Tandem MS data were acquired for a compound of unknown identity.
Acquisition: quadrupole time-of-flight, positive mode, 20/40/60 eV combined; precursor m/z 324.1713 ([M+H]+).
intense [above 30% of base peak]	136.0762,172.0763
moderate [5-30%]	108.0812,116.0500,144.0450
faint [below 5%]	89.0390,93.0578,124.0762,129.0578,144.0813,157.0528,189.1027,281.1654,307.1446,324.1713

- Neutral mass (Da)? 323.1634
- Formula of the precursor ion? C19H22N3O2+
- Which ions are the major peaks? 172.0763 C11H10NO+, 144.0450 C9H6NO+, 136.0762 C8H10NO+, 116.0500 C8H6N+, 108.0812 C7H10N+
- State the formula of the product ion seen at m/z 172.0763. C11H10NO+
- Fragment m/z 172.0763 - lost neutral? C8H12N2O
- Molecular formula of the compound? C19H21N3O2
- Anyone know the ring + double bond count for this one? 11
- Functional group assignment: amide; benzene ring; pyridine; indole
- Compound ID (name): N-[(4,6-dimethyl-2-oxo-1,2-dihydropyridin-3-yl)methyl]-1-ethyl-1H-indole-3-carboxamide
- Best-matching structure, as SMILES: CCn1cc(C(=O)NCc2c(C)cc(C)[nH]c2=O)c2ccccc21
